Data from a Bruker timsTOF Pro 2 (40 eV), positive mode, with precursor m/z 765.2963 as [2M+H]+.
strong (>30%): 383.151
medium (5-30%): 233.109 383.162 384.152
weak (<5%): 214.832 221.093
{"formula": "C20H19FN4O3", "fragments": "383.151 C20H20FN4O3+"}
